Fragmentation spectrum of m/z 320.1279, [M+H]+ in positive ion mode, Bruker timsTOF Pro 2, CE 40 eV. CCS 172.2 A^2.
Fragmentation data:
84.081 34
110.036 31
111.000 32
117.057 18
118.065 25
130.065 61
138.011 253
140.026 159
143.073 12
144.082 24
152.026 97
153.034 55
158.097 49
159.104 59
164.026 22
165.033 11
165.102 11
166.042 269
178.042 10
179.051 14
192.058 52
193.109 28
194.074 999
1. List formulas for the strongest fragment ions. 194.074 C11H13ClN+; 192.058 C11H11ClN+; 166.042 C9H9ClN+; 159.104 C11H13N+; 152.026 C8H7ClN+; 140.026 C7H7ClN+; 138.011 C7H5ClN+; 130.065 C9H8N+
2. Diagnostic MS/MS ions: 84.081 = tetrahydropyridinium (piperidine type)
3. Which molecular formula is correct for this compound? C15H18ClN5O
4. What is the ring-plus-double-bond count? 9
5. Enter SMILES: Cc1n[nH]nc1C(=O)NC1CCCN(c2ccccc2Cl)C1
6. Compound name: N-[1-(2-chlorophenyl)piperidin-3-yl]-5-methyl-2H-1,2,3-triazole-4-carboxamide
